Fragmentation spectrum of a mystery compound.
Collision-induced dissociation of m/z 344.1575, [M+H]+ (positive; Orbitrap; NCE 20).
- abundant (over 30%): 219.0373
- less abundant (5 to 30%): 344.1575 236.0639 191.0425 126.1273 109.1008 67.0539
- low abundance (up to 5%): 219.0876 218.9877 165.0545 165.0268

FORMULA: C16H20F3N3O2
SMILES: CC(C(=O)NCCC1=CCCCC1)n1nc(C(F)(F)F)ccc1=O
